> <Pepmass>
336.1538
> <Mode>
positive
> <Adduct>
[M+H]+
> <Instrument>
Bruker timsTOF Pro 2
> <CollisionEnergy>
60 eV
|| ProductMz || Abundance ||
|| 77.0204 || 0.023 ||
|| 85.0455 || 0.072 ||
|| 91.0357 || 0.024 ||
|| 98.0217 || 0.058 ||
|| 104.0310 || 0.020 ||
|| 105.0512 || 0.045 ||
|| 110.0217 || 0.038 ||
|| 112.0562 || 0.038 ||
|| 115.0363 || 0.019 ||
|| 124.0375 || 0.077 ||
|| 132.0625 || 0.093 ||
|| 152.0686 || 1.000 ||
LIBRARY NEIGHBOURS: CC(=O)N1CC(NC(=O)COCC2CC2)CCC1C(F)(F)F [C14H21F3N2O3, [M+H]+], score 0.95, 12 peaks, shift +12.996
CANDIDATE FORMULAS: C14H20F3N3O3 (+2.5 ppm), C13H25ClF3NO3 (-2.9 ppm), C12H22F5N3S (+3.2 ppm), C12H20ClF2N7 (+8.5 ppm); 45 CHNOPSFCl formulas within 10 ppm
FORMULA: C14H20F3N3O3
FRAGMENTS: 152.0686 C6H9F3N+; 132.0625 C6H8F2N+; 124.0375 C4H5F3N+
SMILES: CC(=O)N1CC(C(=O)NC2CCC(C(F)(F)F)N(C(C)=O)C2)C1
